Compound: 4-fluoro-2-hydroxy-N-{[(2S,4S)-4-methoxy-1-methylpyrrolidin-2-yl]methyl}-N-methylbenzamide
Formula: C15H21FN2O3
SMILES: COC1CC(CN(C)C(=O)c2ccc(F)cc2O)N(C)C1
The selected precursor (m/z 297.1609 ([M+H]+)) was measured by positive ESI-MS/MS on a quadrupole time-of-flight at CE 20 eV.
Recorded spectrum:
MZ=96.081 I=2.4 annotation=C6H10N+; MZ=127.124 I=2.4 annotation=C7H15N2+; MZ=128.107 I=53.8 annotation=C7H14NO+; MZ=159.150 I=100.0 annotation=C8H19N2O+; MZ=297.162 I=90.2 annotation=C15H22FN2O3+
